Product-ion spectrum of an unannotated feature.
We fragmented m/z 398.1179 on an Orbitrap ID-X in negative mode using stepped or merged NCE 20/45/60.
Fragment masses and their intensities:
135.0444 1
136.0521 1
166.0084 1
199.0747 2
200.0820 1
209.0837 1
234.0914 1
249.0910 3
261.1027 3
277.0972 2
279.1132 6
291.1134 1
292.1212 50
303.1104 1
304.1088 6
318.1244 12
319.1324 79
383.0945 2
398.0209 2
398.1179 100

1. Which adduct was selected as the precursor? [M-H]-
2. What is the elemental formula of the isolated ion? C20H20N3O4S-
3. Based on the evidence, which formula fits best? C20H21N3O4S
4. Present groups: methoxy; aniline nitrogen; sulfonamide; benzene ring
5. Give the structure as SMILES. COc1cc(C)c(S(=O)(=O)Nc2cccc(-c3ccc(=O)n(C)n3)c2)cc1C
